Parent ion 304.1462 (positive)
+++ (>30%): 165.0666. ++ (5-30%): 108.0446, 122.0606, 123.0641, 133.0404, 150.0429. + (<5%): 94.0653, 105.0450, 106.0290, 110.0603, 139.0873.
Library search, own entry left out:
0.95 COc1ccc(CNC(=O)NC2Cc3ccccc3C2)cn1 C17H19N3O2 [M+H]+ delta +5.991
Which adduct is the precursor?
[M+H]+
Candidate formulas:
C7H20F2N7O2P (+1.7 ppm), C16H18FN3O2 (+2.0 ppm), C15H23ClFNO2 (-4.0 ppm), C9H15F2N9O (+7.1 ppm); 28 CHNOPSFCl formulas within 10 ppm
Give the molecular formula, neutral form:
C16H18FN3O2
Fragment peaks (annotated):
165.0666 C8H9N2O2+; 150.0429 C7H6N2O2+; 122.0606 C7H8NO+; 108.0446 C6H6NO+
Interpret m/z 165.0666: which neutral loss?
C8H10FN
What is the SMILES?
COc1ccc(CNC(=O)NCCc2cccc(F)c2)cn1
Library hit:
1-[2-(3-fluorophenyl)ethyl]-3-[(6-methoxypyridin-3-yl)methyl]urea
Which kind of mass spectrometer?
Bruker timsTOF Pro 2
Collision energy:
40 eV
Collision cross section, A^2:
163.1
